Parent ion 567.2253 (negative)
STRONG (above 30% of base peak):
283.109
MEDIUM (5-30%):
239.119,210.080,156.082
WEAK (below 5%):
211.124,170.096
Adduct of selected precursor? [2M-H]-
Which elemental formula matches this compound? C16H16N2O3
Substructures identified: carboxylic acid; amide; benzene ring; pyridine
Assigned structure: Cc1ccc2nc(C)c(C(=O)NC3(C(=O)O)CC3)cc2c1
Which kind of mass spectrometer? Bruker timsTOF Pro 2
Collision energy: 40 eV
Collision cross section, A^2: 231.5
